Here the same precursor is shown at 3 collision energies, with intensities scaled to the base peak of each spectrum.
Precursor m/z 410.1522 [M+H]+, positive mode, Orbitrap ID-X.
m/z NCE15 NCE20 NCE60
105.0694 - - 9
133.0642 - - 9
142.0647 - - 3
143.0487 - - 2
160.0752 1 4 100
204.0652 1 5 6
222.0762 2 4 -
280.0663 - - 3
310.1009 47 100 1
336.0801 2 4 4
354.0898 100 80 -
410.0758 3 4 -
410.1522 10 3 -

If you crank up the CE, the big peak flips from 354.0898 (C18H16N3O3S+) to 160.0752 (C10H10NO+).
{"formula": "C22H23N3O3S", "smiles": "CC(C)(C)OC(=O)N1CCc2cccc(C(=O)Nc3nc4ccccc4s3)c2C1"}
